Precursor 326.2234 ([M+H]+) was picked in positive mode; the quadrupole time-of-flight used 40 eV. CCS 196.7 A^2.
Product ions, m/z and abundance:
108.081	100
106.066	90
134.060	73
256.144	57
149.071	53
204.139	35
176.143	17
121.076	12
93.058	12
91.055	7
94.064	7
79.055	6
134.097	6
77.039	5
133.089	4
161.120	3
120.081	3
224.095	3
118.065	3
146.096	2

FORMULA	C20H27N3O
NAME	2-methyl-3-[(3-methylbutan-2-yl)amino]-N-[(3-methylpyridin-4-yl)methyl]benzamide
SMILES	Cc1cnccc1CNC(=O)c1cccc(NC(C)C(C)C)c1C
